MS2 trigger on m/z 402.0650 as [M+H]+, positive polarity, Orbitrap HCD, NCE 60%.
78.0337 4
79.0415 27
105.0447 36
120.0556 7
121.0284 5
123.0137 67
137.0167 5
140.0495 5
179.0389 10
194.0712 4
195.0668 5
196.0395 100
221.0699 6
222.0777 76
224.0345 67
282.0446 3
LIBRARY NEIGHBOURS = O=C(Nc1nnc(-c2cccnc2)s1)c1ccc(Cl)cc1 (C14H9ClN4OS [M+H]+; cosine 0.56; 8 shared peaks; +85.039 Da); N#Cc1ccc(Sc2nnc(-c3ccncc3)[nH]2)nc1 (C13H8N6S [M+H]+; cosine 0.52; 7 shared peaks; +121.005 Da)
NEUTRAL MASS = 401.0583
CANDIDATE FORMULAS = C10H23ClF2N3O3PS2 (+0.5 ppm), C20H11N5O3S (-1.3 ppm), C15H17ClF4NO3P (+1.6 ppm), C13H13F5N3O4P (+3.3 ppm), C15H15NO12 (-4.2 ppm); 102 CHNOPSFCl formulas within 5 ppm
FORMULA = C20H11N5O3S
SMILES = N=C1C(=Cc2coc3ccccc3c2=O)C(=O)N=C2SC(c3ccncc3)=NN12
